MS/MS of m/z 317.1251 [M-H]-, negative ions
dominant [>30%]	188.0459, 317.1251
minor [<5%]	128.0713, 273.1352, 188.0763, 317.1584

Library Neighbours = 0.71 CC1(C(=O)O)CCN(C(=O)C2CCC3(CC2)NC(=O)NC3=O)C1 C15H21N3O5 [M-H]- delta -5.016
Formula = C15H18N4O4
Rdbe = 9
Groups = carboxylic acid; amide; piperidine; pyrazole; pyrimidine
Smiles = Cc1nc2cc[nH]n2c(=O)c1CC(=O)N1CCCC(C(=O)O)C1
Instrument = Orbitrap ID-X
Collision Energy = NCE 20%
